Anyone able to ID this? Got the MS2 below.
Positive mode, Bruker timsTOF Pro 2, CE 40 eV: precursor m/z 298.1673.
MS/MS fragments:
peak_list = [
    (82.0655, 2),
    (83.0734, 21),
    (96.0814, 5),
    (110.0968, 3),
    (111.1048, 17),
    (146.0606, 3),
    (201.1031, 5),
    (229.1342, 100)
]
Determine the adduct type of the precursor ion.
[M+H]+
What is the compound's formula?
C16H19N5O
What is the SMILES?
N#Cc1ccc(OCCN2CCCCC2c2nnc[nH]2)cc1
